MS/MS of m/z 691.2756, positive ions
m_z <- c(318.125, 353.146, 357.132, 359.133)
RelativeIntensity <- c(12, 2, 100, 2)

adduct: [2M+Na]+
formula: C19H18N4O2
instrument: Bruker timsTOF Pro 2
collision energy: 60 eV
ccs: 244.5
